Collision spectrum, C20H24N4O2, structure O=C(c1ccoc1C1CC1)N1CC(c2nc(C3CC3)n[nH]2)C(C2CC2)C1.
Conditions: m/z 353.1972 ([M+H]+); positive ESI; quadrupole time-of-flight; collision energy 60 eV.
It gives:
mz,intensity
77.039,100
79.055,68
107.050,90
109.029,3
135.045,10
141.017,3
